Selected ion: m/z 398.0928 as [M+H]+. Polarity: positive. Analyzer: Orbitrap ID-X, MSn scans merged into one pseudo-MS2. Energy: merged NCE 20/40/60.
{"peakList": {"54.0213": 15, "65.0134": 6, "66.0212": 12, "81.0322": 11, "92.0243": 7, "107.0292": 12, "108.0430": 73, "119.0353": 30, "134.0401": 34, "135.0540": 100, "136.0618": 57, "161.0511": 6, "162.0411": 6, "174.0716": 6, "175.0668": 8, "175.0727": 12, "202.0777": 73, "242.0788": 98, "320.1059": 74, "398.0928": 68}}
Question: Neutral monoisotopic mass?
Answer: 397.0854
Question: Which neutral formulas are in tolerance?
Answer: C18H13ClFN7O (+0.3 ppm), C17H13FN7O2P (+0.7 ppm), C16H12FN9OS (-3.6 ppm); 92 CHNOPSFCl formulas within 5 ppm
Question: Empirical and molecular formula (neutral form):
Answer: C18H13ClFN7O
Question: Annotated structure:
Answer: Cc1nn(-c2ncnc3nc[nH]c23)c2c1C(c1ccc(F)cc1Cl)CC(=O)N2
Question: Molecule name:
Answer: TM-N1324
